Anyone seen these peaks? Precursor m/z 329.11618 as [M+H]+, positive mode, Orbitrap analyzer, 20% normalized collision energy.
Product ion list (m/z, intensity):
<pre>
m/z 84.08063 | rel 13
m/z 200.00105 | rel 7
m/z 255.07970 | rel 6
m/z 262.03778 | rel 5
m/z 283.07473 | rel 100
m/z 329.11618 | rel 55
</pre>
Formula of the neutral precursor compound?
C14H20N2O5S
SMILES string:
CCOC(=O)Cn1cc(S(=O)(=O)N2CCCCC2)ccc1=O
What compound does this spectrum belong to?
ETHYL 2-[2-OXO-5-(PIPERIDINE-1-SULFONYL)-1,2-DIHYDROPYRIDIN-1-YL]ACETATE
